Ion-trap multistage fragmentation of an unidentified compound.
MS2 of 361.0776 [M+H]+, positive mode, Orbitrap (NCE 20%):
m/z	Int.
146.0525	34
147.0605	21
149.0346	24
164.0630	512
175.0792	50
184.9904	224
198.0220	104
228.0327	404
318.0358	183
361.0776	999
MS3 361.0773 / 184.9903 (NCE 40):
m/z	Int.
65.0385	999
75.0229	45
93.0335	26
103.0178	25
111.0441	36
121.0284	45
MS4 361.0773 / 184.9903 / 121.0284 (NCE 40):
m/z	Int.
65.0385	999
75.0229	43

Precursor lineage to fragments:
C13H15F2N4O4S+, minus C6H10F2N4 gives C7H5O4S+, minus O2S gives C7H5O2+
So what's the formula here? C13H14F2N4O4S. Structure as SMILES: c1cc(S(=O)(=O)N(C)Cc2ncnn2CC(F)F)ccc1C(=O)O.
